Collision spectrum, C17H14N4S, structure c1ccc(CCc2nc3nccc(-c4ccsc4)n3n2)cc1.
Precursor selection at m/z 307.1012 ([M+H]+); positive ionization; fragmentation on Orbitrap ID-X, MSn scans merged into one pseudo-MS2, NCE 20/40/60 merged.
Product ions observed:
90.034:5 105.070:5 130.065:5 134.006:5 135.014:14 136.021:6 161.017:40 162.025:20 175.032:18 188.028:11 216.046:100 307.101:70
